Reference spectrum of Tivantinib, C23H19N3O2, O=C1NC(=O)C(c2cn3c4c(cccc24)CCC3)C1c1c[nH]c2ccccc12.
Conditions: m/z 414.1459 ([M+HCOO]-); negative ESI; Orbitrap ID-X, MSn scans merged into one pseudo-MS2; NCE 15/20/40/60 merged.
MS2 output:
strong (>30%): 368.1386 [C23H18N3O2-]
medium (5-30%): 41.9982 [CNO-] 116.0502 [C8H6N-] 297.1384 [C21H17N2-]
weak (<5%): 44.9977 171.0561 [C10H7N2O-] 325.1332 [C22H17N2O-] 368.0960
